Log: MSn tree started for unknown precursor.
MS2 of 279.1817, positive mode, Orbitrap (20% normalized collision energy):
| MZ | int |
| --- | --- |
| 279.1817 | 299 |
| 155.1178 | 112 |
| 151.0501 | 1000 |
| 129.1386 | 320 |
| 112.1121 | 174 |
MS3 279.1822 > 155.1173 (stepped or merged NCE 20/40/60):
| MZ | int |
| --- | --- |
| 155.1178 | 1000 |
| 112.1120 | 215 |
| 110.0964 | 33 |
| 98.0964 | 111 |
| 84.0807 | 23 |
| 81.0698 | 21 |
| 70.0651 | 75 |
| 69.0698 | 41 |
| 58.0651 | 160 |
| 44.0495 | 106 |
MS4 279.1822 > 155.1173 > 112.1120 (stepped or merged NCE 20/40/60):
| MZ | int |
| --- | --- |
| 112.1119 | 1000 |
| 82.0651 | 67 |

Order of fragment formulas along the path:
C14H23N4O2+ -(C6H8N2O)-> C8H15N2O+ -(CHNO)-> C7H14N+
ADDUCT	[M+H]+
FORMULA	C14H22N4O2
SMILES	COc1ccc(NC(=O)NCC2CCN(C)CC2)cn1
